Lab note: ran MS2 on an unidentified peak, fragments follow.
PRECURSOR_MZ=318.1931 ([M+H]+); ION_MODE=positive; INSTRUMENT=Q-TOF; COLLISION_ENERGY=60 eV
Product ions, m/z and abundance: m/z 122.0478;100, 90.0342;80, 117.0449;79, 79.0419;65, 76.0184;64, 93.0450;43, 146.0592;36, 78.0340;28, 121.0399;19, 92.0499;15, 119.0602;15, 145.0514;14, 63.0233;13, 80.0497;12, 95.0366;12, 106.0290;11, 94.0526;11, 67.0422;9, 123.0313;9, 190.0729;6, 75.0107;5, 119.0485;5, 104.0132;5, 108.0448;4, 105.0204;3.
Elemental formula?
C16H23N5O2
In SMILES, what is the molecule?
CC(C)(C)CCC(CO)NC(=O)c1cncc(-n2ccnn2)c1
Which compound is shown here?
N-(1-hydroxy-5,5-dimethylhexan-2-yl)-5-(1H-1,2,3-triazol-1-yl)pyridine-3-carboxamide
